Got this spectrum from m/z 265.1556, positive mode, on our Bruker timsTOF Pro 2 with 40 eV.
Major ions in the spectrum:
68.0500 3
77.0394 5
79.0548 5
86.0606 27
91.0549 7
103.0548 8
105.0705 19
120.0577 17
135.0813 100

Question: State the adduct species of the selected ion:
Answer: [M+H]+
Question: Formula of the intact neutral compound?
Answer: C14H20N2O3
Question: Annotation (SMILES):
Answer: COc1cc(CNC(=O)C2CC(O)CN2)ccc1C
